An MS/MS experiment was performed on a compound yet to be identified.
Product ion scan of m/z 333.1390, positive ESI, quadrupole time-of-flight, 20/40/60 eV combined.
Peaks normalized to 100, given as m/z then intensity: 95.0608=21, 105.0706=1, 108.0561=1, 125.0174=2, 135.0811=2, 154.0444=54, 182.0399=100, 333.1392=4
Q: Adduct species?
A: [M+H]+
Q: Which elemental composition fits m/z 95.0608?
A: C5H7N2+
Q: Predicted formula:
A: C16H20N4O2S
Q: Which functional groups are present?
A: amide, methoxy, aniline nitrogen, thioether, benzene ring, pyrimidine
Q: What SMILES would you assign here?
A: COc1ccccc1CCNC(=O)CSc1nc(C)cc(N)n1
